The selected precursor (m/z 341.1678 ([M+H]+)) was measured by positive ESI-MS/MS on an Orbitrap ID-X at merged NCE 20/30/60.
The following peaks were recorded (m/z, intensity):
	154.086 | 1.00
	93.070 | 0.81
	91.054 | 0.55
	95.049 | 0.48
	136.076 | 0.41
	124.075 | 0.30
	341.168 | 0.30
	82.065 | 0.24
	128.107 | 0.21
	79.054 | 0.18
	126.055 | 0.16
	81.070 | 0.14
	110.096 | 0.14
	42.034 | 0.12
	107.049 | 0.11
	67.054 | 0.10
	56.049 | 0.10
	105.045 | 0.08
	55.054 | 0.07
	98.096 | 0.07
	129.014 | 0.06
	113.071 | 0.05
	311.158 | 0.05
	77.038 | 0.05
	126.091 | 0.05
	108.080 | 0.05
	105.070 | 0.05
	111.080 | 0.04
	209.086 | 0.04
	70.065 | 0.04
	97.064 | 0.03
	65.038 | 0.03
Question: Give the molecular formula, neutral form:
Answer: C17H22F2N2O3
Question: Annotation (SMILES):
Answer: CC(COc1ccc(F)cc1F)NC(=O)N1CCC2(CCO2)CC1
Question: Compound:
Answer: N-[1-(2,4-difluorophenoxy)propan-2-yl]-1-oxa-7-azaspiro[3.5]nonane-7-carboxamide
